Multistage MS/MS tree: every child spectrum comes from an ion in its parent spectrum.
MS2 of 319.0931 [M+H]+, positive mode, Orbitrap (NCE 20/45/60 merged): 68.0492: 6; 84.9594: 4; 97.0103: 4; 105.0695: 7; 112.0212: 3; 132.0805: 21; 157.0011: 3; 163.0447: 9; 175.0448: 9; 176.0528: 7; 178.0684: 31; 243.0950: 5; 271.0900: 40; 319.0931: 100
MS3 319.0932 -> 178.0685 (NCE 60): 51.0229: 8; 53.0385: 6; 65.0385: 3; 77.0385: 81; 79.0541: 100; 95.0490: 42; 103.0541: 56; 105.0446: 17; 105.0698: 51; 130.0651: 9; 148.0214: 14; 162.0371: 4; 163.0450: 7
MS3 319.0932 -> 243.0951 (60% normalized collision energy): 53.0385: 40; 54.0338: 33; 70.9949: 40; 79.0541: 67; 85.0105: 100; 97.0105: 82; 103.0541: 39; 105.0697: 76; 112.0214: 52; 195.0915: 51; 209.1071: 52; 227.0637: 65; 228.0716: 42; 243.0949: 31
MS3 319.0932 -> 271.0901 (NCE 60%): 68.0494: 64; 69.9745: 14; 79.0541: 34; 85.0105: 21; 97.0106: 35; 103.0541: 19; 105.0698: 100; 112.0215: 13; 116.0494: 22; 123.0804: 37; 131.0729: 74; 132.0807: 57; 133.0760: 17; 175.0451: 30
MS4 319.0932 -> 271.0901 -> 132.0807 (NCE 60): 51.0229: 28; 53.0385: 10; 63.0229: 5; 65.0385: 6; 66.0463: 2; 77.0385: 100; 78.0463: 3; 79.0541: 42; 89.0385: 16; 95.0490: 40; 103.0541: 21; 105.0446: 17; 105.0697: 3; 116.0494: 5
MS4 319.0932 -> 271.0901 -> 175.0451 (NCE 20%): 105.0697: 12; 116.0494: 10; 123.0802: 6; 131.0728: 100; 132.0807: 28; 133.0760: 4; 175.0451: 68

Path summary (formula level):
C16H19N2OS2+ -(C2H4OS)-> C14H15N2S+
C16H19N2OS2+ -(CH4S)-> C15H15N2OS+
Molecular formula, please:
C16H18N2OS2
2D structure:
CSc1nc2c(c(=O)n1-c1cc(C)cc(C)c1)SC(C)C2
